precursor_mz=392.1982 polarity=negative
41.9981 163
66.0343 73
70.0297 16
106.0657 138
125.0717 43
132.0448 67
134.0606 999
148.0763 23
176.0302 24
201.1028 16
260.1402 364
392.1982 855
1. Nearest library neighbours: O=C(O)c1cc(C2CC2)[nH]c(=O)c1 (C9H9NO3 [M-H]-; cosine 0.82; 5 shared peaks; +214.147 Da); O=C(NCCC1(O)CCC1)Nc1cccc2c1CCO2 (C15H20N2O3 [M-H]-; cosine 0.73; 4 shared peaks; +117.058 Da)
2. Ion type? [M-H]-
3. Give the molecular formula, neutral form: C23H27N3O3
4. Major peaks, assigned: 260.1402 C14H18N3O2-, 134.0606 C8H8NO-, 106.0657 C7H8N-, 66.0343 C4H4N-, 41.9981 CNO-
5. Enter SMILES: O=C(NC1CCN(C(=O)CCc2ccccc2)CC1)c1cc(C2CC2)[nH]c(=O)c1
6. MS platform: Orbitrap ID-X
7. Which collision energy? stepped or merged NCE 20/45/60
